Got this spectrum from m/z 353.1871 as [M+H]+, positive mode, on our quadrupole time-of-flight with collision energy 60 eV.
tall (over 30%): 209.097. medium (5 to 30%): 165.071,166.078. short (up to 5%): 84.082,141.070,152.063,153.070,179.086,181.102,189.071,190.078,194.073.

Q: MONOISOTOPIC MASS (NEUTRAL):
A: 352.1787
Q: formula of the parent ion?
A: C21H25N2O3+
Q: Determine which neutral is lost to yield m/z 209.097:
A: C6H12N2O2
Q: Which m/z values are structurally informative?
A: 84.082 = tetrahydropyridinium (piperidine type)
Q: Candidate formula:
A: C21H24N2O3
Q: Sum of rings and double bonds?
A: 11
Q: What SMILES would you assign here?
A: O=C(NCc1ccc(-c2ccc3c(c2)CCO3)cc1)N1CCCC(O)C1
